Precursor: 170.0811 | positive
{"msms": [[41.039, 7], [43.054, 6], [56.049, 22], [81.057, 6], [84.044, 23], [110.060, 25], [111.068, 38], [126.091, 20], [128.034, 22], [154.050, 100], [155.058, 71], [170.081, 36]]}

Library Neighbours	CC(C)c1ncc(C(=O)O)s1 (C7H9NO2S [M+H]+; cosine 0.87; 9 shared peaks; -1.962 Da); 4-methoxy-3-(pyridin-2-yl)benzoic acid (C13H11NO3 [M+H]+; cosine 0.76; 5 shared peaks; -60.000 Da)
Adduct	[M+H]+
Neutral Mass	169.0739
Candidate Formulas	C8H11NO3 (-0.4 ppm), C6H13F2NS (+0.9 ppm)
Formula	C8H11NO3
Fragments	155.058 C7H9NO3+, 154.050 C7H8NO3+, 128.034 C5H6NO3+, 126.091 C7H12NO+, 111.068 C6H9NO+, 110.060 C6H8NO+, 84.044 C4H6NO+, 56.049 C3H6N+
Groups	carboxylic acid
Smiles	Cc1nc(C(C)C)oc1C(=O)O
Name	4-methyl-2-(propan-2-yl)-1,3-oxazole-5-carboxylic acid
Instrument	Orbitrap ID-X
Collision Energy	NCE 45
